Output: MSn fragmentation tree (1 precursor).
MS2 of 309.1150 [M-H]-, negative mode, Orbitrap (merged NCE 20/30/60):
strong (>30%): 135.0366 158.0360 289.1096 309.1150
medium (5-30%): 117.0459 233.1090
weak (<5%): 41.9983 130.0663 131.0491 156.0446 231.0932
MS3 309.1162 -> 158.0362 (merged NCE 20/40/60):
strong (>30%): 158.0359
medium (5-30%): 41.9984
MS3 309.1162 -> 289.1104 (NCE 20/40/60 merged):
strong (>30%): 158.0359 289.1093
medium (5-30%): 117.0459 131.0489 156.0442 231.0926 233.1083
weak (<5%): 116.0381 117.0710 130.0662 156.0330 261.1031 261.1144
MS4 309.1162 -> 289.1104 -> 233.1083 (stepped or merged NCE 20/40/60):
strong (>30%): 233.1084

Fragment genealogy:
C17H14FN4O- -(FH)-> C17H13N4O- -(CN2O)-> C16H13N2-
Write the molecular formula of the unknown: C17H15FN4O
Annotation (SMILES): Cc1ccc(Cc2n[nH]c(Nc3ccccc3F)nc2=O)cc1
